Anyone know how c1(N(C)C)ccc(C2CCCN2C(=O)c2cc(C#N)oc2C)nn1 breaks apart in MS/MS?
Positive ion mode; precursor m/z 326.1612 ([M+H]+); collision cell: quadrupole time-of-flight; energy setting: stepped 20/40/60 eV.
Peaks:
strong, over 30%: 176.119 [C10H14N3+], 326.162 [C17H20N5O2+]
medium, 5 to 30%: 106.066 [C7H8N+], 131.061 [C8H7N2+], 133.078 [C8H9N2+], 134.024 [C7H4NO2+], 160.088 [C9H10N3+], 161.096, 174.103 [C10H12N3+]
weak, up to 5%: 91.055
